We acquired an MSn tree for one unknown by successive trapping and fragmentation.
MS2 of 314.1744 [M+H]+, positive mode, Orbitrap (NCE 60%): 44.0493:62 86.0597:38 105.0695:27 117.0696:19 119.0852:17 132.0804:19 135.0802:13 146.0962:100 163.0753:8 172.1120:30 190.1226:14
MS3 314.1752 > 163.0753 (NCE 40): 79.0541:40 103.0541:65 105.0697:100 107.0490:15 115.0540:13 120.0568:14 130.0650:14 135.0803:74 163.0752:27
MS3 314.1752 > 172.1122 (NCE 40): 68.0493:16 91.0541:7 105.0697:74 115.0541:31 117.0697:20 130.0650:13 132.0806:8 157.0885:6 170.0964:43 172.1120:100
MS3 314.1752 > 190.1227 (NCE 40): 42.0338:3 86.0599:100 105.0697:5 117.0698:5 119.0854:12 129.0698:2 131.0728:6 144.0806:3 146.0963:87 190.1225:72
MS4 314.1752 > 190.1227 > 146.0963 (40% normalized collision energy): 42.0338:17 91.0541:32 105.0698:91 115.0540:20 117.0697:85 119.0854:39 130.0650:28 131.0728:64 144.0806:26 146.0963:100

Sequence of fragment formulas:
C19H24NO3+ -(C9H13NO)-> C10H11O2+
C19H24NO3+ -(C7H10O3)-> C12H14N+
C19H24NO3+ -(C7H8O2)-> C12H16NO+ -(C2H4O)-> C10H12N+
Give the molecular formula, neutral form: C19H23NO3. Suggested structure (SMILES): COc1cccc(OCC(O)CN2CCc3ccccc3C2)c1.
